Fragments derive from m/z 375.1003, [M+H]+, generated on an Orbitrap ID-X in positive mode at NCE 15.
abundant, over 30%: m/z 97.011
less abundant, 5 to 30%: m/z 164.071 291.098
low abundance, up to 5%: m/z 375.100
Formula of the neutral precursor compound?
C18H18N2O5S
Formula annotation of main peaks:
291.098 C14H15N2O5+, 164.071 C9H10NO2+, 97.011 C5H5S+
What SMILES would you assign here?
O=C(Nc1ccc2c(c1)OCCO2)C1COCC(=O)N1Cc1cccs1
